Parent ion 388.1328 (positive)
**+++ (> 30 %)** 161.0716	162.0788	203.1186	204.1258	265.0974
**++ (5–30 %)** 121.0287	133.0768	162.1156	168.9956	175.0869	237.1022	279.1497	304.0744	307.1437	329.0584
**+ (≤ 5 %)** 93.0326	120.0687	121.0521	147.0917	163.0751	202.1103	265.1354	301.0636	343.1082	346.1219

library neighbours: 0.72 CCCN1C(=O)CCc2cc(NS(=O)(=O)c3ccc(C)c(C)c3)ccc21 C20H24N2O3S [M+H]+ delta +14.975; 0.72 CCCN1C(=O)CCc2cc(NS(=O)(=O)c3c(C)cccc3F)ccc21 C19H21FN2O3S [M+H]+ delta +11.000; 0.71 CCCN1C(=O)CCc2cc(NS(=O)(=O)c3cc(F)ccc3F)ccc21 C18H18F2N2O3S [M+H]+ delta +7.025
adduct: [M+H]+
candidate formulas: C19H21N3O4S (+0.6 ppm), C13H23F2N3O6S (-5.3 ppm), C11H23ClF5N5S (-7.1 ppm); 121 CHNOPSFCl formulas within 10 ppm
formula: C19H21N3O4S
fragments: 204.1258 C12H16N2O+, 203.1186 C12H15N2O+, 175.0869 C10H11N2O+, 162.0788 C9H10N2O+, 161.0716 C9H9N2O+
smiles: C1(=O)CCc2cc(NS(=O)(=O)c3ccc(C(N)=O)cc3)ccc2N1CCC
instrument: Bruker timsTOF Pro 2
collision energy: 40 eV
ccs: 190.5
